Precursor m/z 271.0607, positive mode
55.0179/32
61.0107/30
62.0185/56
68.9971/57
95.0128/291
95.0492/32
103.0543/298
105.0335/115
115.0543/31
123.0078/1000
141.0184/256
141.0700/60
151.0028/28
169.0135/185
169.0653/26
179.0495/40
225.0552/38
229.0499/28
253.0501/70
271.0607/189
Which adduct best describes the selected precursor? [M+H]+. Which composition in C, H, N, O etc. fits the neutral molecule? C15H10O5. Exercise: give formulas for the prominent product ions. 253.0501 C15H9O4+; 225.0552 C14H9O3+. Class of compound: Flavonoids / Flavones. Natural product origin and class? Shikimates and Phenylpropanoids > Flavonoids > Flavones. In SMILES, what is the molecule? O=c1cc(-c2ccccc2)oc2cc(O)c(O)c(O)c12. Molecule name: baicalein. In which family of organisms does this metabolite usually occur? Lamiaceae. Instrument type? Orbitrap ID-X. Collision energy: NCE 60%.
